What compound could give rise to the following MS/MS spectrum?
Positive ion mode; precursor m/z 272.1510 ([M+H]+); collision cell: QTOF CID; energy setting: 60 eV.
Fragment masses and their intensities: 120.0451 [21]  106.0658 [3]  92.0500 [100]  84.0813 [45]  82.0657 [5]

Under [M+H]+, neutral M equals 272.1510 - 1.0073 = 271.1437 Da.
Mass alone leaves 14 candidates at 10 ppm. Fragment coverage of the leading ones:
C14H17N5O +1.5 ppm, 100%
C11H18FN5O2 -2.7 ppm, 100%
C14H25NS2 +3.3 ppm, 88%
C12H22N3O2P -4.6 ppm, 100%
C13H21NO5 +6.5 ppm, 88%
Rather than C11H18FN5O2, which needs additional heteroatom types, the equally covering C14H17N5O is selected (+1.5 ppm, RDBE 9).
Can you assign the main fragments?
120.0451 C7H6NO+, loss of C7H12N4
106.0658 C7H8N+, loss of C7H10N4O
92.0500 C6H6N+, loss of C8H12N4O
84.0813 C5H10N+, loss of C9H8N4O
82.0657 C5H8N+, loss of C9H10N4O
These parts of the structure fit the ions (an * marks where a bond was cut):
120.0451 *C(=O)Cc1cccnc1
92.0500 *Cc1cccnc1
84.0813 *CC1CCCN1*
82.0657 *CC1CCCN1*
It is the C14H17N5O compound drawn as O=C(Cc1cccnc1)N1CCCC1Cn1ccnn1.
